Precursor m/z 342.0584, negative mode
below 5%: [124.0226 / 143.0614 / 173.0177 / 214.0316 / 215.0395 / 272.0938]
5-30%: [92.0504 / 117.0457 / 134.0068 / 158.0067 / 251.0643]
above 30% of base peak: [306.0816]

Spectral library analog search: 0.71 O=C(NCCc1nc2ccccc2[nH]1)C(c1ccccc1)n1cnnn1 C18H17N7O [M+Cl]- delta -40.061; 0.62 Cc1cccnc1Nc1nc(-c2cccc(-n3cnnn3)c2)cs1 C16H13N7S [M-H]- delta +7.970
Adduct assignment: [M+Cl]-
Enter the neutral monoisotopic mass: 307.0892
What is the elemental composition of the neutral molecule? C16H13N5S
Assigned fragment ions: 306.0816 C16H12N5S-, 134.0068 C7H4NS-, 92.0504 C6H6N-
Q: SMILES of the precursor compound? Nc1[nH]nc(Nc2ccccc2)c1-c1nc2ccccc2s1
Instrument: Orbitrap ID-X, MSn scans merged into one pseudo-MS2
CE: NCE 15/20/40/60 merged
